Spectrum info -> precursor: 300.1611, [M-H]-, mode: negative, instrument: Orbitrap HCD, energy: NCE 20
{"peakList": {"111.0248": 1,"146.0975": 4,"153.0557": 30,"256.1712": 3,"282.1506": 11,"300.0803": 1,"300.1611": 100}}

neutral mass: 301.1678
candidate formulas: C9H25FN5O3P (+1.6 ppm), C18H23NO3 (+1.9 ppm), C8H21F2N7O3 (+3.3 ppm); 10 CHNOPSFCl formulas within 5 ppm
formula: C18H23NO3
fragments: 282.1506 C18H20NO2-, 153.0557 C8H9O3-, 146.0975 C10H12N-
name: 2-(5,6,7,8-tetrahydronaphthalen-1-ylcarbamoyl)cyclohexanecarboxylic acid
smiles: O=C(O)C1CCCCC1C(=O)Nc1cccc2c1CCCC2
